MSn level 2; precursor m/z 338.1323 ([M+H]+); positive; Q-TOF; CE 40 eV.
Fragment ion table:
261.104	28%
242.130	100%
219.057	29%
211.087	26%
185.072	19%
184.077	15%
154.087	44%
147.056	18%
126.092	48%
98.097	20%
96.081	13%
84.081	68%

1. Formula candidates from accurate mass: C16H17F2N3O3 (+3.6 ppm), C10H19N5O8 (+4.9 ppm), C9H22F3N5OS2 (+9.6 ppm); 58 CHNOPSFCl formulas within 10 ppm
2. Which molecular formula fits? C16H17F2N3O3
3. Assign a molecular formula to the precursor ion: C16H18F2N3O3+
4. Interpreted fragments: 126.092 C7H12NO+; 98.097 C6H12N+; 96.081 C6H10N+; 84.081 C5H10N+
5. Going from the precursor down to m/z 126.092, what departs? C9H6F2N2O2
6. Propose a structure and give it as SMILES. CN1CCCCC(c2nc(-c3ccccc3OC(F)F)no2)C1=O
